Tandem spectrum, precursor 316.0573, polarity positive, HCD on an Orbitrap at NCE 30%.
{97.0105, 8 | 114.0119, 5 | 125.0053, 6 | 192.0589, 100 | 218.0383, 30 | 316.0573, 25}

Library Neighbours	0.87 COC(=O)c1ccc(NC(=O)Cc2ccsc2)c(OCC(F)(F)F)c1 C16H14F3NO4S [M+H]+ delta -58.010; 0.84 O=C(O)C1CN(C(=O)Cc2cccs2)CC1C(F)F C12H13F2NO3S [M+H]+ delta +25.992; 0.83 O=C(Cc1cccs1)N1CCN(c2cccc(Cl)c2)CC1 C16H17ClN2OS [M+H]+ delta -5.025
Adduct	[M+H]+
Candidate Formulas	C15H13N3OS2 (+0.1 ppm), C11H10FN3O7 (-0.8 ppm), C12H14FN3O2S2 (-3.6 ppm); 34 CHNOPSFCl formulas within 5 ppm
Formula	C15H13N3OS2
Precursor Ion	C15H14N3OS2+
Fragments	218.0383 C10H8N3OS+; 192.0589 C9H10N3S+; 97.0105 C5H5S+
Smiles	O=C(Cc1cccs1)Nc1nnc(Cc2ccccc2)s1
Name	N-(5-benzyl-1,3,4-thiadiazol-2-yl)-2-(thiophen-2-yl)acetamide
